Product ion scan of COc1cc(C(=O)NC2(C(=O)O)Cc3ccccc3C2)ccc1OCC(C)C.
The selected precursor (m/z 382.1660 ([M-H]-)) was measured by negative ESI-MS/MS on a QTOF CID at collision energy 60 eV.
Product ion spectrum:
strong (>30%): 107.0141 115.0557 122.0375
medium (5-30%): 105.0225 130.0667 133.0172 158.0612 164.0846 193.0664 221.0618 236.0713 247.0633 249.0566 263.0599 264.0670 265.0735
Collision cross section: 209.2
